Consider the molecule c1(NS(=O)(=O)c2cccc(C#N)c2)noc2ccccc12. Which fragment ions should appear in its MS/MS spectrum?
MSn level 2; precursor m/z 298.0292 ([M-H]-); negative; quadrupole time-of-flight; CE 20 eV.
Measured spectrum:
102.034=21 (C7H4N-)|132.032=3 (C7H4N2O-)|165.997=100 (C7H4NO2S-)|234.067=6|298.030=58 (C14H8N3O3S-)
